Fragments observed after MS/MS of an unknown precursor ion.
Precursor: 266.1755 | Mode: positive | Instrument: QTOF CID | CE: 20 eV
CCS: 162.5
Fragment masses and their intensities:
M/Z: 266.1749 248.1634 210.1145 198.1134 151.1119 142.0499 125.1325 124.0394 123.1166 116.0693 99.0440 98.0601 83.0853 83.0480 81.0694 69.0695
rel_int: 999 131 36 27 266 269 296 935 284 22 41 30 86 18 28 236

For [M+H]+ the neutral molecule weighs 266.1755 - 1.0073 = 265.1682.
Neutral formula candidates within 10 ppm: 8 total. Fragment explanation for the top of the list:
C15H23NO3 +1.6 ppm, 97%
C13H25F2NS +2.4 ppm, 45%
C10H24ClN5O +4.8 ppm, 73%
C9H24N5O2P +5.5 ppm, 63%
Final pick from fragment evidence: C15H23NO3, at +1.6 ppm, RDBE 5.
My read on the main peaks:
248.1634 C15H22NO2+, loss of water (H2O)
151.1119 C10H15O+, loss of C5H9NO2
142.0499 C6H8NO3+, loss of C9H16
125.1325 C9H17+, loss of C6H7NO3
124.0394 C6H6NO2+, loss of C9H18O
123.1166 C9H15+, loss of C6H9NO3
99.0440 C5H7O2+, loss of C10H17NO
83.0853 C6H11+, loss of C9H13NO3
69.0695 C5H9+, loss of C10H15NO3; prenyl cation
Possible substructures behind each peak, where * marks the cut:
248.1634 *C(=O)C1CC(NC(=O)C2C(C=C(C)C)C2(C)C)C1
151.1119 *C(=O)C1C(C=C(C)C)C1(C)C
142.0499 *C(=O)NC1CC(C(=O)O)C1
125.1325 *C1C(C=C(C)C)C1(C)C
Formula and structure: C15H23NO3; CC(C)=CC1C(C(=O)NC2CC(C(=O)O)C2)C1(C)C
